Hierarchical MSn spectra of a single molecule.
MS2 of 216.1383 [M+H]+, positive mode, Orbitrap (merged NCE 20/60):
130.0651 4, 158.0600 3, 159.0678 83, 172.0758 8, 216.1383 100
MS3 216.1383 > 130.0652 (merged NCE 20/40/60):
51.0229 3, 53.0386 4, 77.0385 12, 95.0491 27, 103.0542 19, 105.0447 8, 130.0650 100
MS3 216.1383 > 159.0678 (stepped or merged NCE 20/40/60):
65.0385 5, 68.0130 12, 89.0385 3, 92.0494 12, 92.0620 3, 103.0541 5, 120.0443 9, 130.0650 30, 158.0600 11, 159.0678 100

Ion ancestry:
C14H18NO+ -(C5H10O)-> C9H8N+
C14H18NO+ -(C4H9)-> C10H9NO+
Which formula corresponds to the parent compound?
C14H17NO
What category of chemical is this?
Organoheterocyclic compounds / Quinolines and derivatives
Q: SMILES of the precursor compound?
CCCCCc1cc(=O)c2ccccc2[nH]1
What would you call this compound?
2-Pentyl-1H-quinolin-4-one
